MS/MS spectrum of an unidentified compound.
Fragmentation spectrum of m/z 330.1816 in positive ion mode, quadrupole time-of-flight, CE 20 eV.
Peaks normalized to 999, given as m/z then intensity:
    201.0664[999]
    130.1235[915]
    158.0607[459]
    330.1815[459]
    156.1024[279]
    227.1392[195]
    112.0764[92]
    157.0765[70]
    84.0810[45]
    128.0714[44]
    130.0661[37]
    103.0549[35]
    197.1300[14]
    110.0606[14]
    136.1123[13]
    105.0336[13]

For [M+H]+ the neutral molecule weighs 330.1816 - 1.0073 = 329.1743.
We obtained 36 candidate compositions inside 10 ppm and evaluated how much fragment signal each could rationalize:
C18H23N3O3 +1.2 ppm, 94%
C14H27F3NO2P +3.6 ppm, 80%
C12H24N7O2P +4.3 ppm, 84%
C13H23F4N3O2 +5.1 ppm, 80%
C14H19N9O +9.3 ppm, 84%
Result: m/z 128.0714 explained (C6H10NO2+, C18H23N3O3); not explained (C14H19N9O).
Chosen: C18H23N3O3. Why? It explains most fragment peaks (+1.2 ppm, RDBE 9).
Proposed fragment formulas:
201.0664 C11H9N2O2+, loss of C7H15NO
158.0607 C10H8NO+, loss of C8H16N2O2
157.0765 C10H9N2+, loss of C8H15NO3
156.1024 C8H14NO2+, loss of C10H10N2O
130.1235 C7H16NO+, loss of C11H8N2O2
130.0661 C9H8N+, loss of C9H16N2O3
128.0714 C6H10NO2+, loss of C12H14N2O
112.0764 C6H10NO+, loss of C12H14N2O2
84.0810 C5H10N+, loss of C13H14N2O3
Rough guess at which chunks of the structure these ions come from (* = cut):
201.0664 *C(=O)NCc1coc(-c2ccccc2)n1
158.0607 *Cc1coc(-c2ccccc2)n1
156.1024 *C(=O)N1CCC(COCC)C1
130.1235 *N1CCC(COCC)C1
Answer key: 3-(ethoxymethyl)-N-[(2-phenyl-1,3-oxazol-4-yl)methyl]pyrrolidine-1-carboxamide (C18H23N3O3); SMILES c1(-c2nc(CNC(=O)N3CCC(COCC)C3)co2)ccccc1
